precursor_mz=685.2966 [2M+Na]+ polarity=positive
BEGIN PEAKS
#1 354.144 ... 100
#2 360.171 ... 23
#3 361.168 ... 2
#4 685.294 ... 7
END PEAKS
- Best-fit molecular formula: C17H21N3O4
- Instrument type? Bruker timsTOF Pro 2
- Energy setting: 20 eV
- Collision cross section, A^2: 265.3
